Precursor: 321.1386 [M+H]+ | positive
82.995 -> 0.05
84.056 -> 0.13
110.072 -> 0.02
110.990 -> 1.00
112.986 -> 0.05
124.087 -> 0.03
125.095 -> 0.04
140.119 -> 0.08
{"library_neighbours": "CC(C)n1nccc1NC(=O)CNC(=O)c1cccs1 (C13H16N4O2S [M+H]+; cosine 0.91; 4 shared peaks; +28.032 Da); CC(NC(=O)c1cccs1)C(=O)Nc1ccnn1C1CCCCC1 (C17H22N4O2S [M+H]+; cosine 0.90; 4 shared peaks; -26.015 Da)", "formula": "C15H20N4O2S", "fragments": "140.119 C7H14N3+, 124.087 C6H10N3+, 110.990 C5H3OS+, 84.056 C3H6N3+, 82.995 C4H3S+", "smiles": "CC(NC(=O)c1cccs1)C(=O)Nc1cc(C(C)(C)C)n[nH]1", "instrument": "Bruker timsTOF Pro 2", "collision_energy": "60 eV", "ccs": "182.7"}
